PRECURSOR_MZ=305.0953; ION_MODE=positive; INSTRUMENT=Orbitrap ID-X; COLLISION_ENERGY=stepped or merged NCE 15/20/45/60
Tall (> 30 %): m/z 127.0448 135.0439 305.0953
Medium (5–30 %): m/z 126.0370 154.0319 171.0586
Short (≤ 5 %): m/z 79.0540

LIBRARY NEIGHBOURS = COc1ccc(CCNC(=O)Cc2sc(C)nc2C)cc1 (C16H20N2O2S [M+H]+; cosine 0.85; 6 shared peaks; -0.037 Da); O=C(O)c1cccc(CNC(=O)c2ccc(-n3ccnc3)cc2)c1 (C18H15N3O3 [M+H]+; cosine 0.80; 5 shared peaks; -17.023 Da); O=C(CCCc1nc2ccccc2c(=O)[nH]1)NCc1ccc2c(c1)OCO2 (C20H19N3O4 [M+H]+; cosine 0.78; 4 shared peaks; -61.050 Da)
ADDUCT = [M+H]+
FORMULA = C15H16N2O3S
FRAGMENTS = 171.0586 C7H11N2OS+; 154.0319 C7H8NOS+; 135.0439 C8H7O2+; 127.0448 C6H9NS+; 126.0370 C6H8NS+
SMILES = Cc1nc(C)c(CC(=O)NCc2ccc3c(c2)OCO3)s1
